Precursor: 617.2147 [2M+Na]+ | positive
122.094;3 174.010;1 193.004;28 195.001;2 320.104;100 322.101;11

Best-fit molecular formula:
C15H20ClNO3
Write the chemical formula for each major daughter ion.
122.094 C6H13NNa+
Annotation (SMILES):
Cc1cccc(C(=O)NC(CC(C)(C)C)C(=O)O)c1Cl
Instrument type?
Bruker timsTOF Pro 2
Energy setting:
60 eV
CCS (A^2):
249.8
